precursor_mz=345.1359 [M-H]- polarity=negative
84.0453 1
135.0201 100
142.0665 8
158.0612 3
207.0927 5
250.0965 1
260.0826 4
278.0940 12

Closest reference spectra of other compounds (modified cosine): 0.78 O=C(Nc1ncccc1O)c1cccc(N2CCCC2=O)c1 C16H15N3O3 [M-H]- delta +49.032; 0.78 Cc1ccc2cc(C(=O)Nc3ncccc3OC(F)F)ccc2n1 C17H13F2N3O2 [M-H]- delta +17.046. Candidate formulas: C20H18N4O2 (+0.6 ppm), C10H25ClFN6O2P (-5.0 ppm), C12H22F4N4OS (-5.4 ppm), C12H19FN6O5 (+8.9 ppm); 72 CHNOPSFCl formulas within 10 ppm. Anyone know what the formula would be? C20H18N4O2. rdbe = 14. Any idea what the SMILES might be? Cc1cc(C(=O)Nc2ncccc2OCCCC#N)c2ccccc2n1. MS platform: Bruker timsTOF Pro 2. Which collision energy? 40 eV. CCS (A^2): 185.3.
